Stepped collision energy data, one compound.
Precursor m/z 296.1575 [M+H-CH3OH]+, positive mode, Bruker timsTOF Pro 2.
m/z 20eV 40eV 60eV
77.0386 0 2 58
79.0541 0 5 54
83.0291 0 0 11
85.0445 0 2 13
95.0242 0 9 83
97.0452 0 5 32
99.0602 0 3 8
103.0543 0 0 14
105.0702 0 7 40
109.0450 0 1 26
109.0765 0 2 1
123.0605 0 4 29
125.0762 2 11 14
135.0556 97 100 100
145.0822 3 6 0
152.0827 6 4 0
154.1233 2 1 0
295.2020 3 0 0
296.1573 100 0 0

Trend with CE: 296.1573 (C15H20F2N3O+) dominant early, 135.0556 (C7H7N2O+) dominant late.
formula: C16H23F2N3O2
smiles: COC1(CNC(=O)c2cnn(C3CC3)c2)CCC(C(F)F)CC1
